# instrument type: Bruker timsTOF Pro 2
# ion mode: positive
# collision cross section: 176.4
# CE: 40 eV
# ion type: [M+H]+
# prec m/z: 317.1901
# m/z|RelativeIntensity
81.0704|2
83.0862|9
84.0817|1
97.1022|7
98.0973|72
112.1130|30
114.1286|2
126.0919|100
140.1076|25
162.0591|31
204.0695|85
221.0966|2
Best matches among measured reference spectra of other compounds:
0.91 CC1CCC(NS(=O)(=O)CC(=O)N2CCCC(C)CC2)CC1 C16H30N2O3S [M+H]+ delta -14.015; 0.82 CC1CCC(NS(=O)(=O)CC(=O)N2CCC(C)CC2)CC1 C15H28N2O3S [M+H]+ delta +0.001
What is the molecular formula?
C15H28N2O3S
The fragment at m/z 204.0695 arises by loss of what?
C7H15N
DBE:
3
Annotation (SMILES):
CC1CCC(NS(=O)(=O)CC(=O)N2CCCCCC2)CC1
